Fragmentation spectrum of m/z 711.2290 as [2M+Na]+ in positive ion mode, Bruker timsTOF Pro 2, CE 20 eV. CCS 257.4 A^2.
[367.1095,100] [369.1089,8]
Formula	C18H20N2O3S
